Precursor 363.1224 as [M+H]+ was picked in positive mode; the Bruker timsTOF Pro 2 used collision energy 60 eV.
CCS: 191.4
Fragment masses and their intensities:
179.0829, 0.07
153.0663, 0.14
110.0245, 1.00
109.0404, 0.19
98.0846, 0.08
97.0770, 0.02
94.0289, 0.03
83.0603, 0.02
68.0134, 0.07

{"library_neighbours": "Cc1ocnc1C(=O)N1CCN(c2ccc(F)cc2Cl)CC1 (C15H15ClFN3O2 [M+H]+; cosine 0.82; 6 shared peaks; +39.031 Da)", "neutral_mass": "362.1146", "formula": "C17H19ClN4O3", "smiles": "c1(NC(=O)CN2CCN(C(=O)c3ncoc3C)CC2)ccccc1Cl"}
